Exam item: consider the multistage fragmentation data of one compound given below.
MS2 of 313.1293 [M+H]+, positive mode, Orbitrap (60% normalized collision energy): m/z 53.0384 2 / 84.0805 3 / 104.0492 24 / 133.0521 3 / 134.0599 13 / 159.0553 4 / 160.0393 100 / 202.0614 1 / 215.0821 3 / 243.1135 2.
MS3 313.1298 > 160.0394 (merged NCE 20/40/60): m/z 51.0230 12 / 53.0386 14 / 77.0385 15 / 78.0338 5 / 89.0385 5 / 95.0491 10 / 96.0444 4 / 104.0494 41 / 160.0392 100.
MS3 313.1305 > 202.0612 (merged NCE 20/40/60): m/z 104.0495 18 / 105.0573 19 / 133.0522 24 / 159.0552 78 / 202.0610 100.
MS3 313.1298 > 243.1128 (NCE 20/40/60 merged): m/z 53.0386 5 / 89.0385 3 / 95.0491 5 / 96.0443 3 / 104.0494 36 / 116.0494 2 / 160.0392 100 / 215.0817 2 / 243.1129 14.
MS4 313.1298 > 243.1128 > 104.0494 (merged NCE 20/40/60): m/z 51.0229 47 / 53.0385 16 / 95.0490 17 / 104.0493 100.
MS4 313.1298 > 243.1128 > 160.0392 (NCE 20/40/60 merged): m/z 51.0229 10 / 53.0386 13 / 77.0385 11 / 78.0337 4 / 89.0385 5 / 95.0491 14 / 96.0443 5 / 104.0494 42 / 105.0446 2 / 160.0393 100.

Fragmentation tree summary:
C16H17N4O3+ -(C7H11N3O)-> C9H6NO2+
C16H17N4O3+ -(C2H2N2O)-> C14H15N2O2+ -(C7H9NO2)-> C7H6N+
C16H17N4O3+ -(C2H2N2O)-> C14H15N2O2+ -(C5H9N)-> C9H6NO2+
- What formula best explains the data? C16H16N4O3
- Report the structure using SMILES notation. Cc1ccc2oc(C(=O)N3CCCCC3c3ncon3)cc2n1
